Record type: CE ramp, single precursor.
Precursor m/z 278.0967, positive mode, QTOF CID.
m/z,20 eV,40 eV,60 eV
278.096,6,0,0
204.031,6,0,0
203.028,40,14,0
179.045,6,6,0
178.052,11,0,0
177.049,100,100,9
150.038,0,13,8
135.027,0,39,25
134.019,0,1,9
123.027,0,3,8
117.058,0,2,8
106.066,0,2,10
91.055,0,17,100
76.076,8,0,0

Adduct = [M+H]+
Formula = C13H15N3O2S
Smiles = CC(CO)NC(=O)Nc1ncc(-c2ccccc2)s1
Name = 3-(1-hydroxypropan-2-yl)-1-(5-phenyl-1,3-thiazol-2-yl)urea
